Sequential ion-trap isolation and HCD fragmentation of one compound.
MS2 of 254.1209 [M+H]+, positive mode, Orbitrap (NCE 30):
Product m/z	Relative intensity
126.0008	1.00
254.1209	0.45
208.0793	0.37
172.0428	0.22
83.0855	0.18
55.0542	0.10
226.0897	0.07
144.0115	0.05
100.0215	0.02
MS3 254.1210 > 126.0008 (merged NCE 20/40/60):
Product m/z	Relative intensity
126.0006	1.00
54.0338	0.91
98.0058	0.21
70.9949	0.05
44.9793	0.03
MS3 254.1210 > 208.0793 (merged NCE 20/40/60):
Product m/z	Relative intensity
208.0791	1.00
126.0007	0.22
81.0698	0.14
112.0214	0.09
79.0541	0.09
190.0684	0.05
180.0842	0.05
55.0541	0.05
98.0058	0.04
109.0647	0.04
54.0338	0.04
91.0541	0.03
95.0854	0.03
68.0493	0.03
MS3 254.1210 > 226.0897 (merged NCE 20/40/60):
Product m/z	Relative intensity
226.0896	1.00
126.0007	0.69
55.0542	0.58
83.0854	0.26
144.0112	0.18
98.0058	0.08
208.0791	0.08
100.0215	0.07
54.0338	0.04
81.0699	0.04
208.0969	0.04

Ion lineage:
C13H20NO2S+ -(C8H16O)-> C5H4NOS+
C13H20NO2S+ -(C2H6O)-> C11H14NOS+
C13H20NO2S+ -(C2H4)-> C11H16NO2S+
Chemical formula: C13H19NO2S. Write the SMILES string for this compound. C(C)OC(=O)c1c(C2CCCCC2)csc1N.
